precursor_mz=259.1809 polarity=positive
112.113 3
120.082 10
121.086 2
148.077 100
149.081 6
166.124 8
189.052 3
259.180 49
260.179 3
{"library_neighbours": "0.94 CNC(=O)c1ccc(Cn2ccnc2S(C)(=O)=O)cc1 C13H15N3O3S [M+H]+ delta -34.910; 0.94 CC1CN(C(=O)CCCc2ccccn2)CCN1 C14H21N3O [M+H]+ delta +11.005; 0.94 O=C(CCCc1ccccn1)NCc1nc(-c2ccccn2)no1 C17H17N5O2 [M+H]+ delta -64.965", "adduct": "[M+H-H2O]+", "candidate_formulas": "C16H24N2O2 (+1.5 ppm), C11H25ClN6 (+4.6 ppm), C9H21FN8O (+7.1 ppm); 7 CHNOPSFCl formulas within 10 ppm", "formula": "C16H24N2O2", "fragments": "166.124 C10H16NO+, 148.077 C9H10NO+, 120.082 C8H10N+", "smiles": "CC(C)(O)C1CCCN1C(=O)CCCc1ccccn1", "instrument": "Bruker timsTOF Pro 2", "collision_energy": "20 eV", "ccs": "157.3"}
